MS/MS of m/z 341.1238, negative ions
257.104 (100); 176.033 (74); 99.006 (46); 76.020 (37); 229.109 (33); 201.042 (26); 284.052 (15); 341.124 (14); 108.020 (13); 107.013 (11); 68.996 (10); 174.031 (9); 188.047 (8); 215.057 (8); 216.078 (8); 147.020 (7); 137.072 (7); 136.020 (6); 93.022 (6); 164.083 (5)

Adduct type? [M-H]-. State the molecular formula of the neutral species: C15H17F3N4O2. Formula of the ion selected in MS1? C15H16F3N4O2-. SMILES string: CC(C)Cn1cc(NC(=O)c2ccc(OCC(F)(F)F)nc2)cn1. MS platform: Bruker timsTOF Pro 2. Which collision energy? 40 eV. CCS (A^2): 186.7.
